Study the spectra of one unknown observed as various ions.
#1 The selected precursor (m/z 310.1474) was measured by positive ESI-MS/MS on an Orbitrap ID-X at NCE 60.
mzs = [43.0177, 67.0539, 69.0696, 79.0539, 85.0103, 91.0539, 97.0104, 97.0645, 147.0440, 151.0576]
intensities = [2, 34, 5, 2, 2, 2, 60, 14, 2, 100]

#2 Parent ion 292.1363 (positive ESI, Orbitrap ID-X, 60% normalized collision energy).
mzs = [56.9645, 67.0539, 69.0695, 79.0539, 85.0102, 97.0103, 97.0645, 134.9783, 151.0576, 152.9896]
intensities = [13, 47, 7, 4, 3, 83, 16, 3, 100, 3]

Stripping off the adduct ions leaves 309.1401 from 310.1474 as [M+H]+; 309.1396 from 292.1363 as [M+H-H2O]+.
Q: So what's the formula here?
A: C16H23NO3S
Q: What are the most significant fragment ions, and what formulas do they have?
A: from the [M+H]+ precursor, 151.0576 C9H11S+; 97.0645 C6H9O+; 97.0104 C5H5S+; 69.0696 C5H9+; 67.0539 C5H7+
Q: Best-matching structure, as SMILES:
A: O=C(NCC1(O)CCOCC1)C1(c2cccs2)CCCC1
